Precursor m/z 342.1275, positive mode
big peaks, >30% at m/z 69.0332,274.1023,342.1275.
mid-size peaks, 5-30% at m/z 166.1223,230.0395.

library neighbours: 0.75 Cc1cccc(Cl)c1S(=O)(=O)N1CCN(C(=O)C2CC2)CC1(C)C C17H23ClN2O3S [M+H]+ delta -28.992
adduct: [M+H]+
neutral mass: 341.1209
formula: C15H20FN3O3S
groups: amide, sulfonamide, pyridine, piperazine, aryl fluoride
smiles: CC1(C)CN(C(=O)C2CC2)CCN1S(=O)(=O)c1cncc(F)c1
name: 4-cyclopropanecarbonyl-1-[(5-fluoropyridin-3-yl)sulfonyl]-2,2-dimethylpiperazine
instrument: Orbitrap ID-X
collision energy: NCE 20%
